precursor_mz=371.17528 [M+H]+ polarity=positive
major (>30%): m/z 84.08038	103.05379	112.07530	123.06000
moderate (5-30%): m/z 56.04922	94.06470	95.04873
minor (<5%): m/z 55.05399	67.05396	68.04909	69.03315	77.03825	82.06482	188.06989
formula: C21H23FN2O3
precursor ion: C21H24FN2O3+
fragments: 123.06000 C8H8F+; 112.07530 C6H10NO+; 103.05379 C8H7+; 84.08038 C5H10N+; 56.04922 C3H6N+
groups: amide, tertiary amine, benzene ring, piperidine, aryl fluoride
smiles: CC(c1ccccc1F)N1CCC(C(=O)Nc2ccc3c(c2)OCO3)CC1
instrument: Orbitrap ID-X
collision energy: NCE 60
